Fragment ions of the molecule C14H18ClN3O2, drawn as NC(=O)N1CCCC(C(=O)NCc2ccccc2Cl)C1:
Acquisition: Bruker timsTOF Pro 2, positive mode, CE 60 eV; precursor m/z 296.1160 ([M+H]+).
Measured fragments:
>30%	125.015 [C7H6Cl+]
5-30%	84.081 [C5H10N+] 89.039 [C7H5+] 99.000
<5%	112.075 [C6H10NO+]
CCS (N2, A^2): 165.6
